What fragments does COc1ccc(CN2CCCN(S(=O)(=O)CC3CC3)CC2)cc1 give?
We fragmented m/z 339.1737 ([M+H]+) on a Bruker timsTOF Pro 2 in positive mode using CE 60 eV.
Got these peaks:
77.0392 <0.157>; 78.0470 <0.106>; 91.0547 <0.138>; 106.0418 <0.043>; 121.0656 <1.000>
CCS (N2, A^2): 179.1
